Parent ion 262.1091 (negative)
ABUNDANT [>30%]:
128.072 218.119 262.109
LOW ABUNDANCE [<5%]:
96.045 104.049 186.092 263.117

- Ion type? [M-H]-
- Mass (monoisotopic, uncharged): 263.1158
- Anyone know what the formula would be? C14H17NO4
- Assign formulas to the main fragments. 218.119 C13H16NO2-; 128.072 C6H10NO2-
- Structural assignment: c1c(CNC(=O)C(OC)C2CC2)cccc1C(=O)O
- What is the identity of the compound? 3-[(2-cyclopropyl-2-methoxyacetamido)methyl]benzoic acid
- Instrument: Bruker timsTOF Pro 2
- Energy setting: 20/40/60 eV combined
- CCS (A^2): 170.5
